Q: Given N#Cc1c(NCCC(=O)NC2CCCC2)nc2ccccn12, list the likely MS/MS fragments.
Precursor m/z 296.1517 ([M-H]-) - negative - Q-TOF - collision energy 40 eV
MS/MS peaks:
80.0495 (3, C5H6N-), 82.0663 (20, C5H8N-), 108.0813 (8, C7H10N-), 124.0748 (3, C7H10NO-), 126.0920 (100, C7H12NO-), 130.0411 (4, C7H4N3-), 157.0515 (39, C8H5N4-), 169.0510 (7, C9H5N4-), 185.0862 (3)
